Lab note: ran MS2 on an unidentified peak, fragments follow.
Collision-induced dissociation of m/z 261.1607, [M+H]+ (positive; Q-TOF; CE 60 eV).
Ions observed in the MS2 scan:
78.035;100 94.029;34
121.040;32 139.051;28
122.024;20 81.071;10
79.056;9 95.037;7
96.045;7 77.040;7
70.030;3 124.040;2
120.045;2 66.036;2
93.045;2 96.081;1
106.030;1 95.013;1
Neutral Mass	260.1525
Formula	C15H20N2O2
Rdbe	7
Smiles	CC(C)Oc1ccc(C(=O)NC2CC=CCC2)cn1
Name	N-(cyclohex-3-en-1-yl)-6-(propan-2-yloxy)pyridine-3-carboxamide
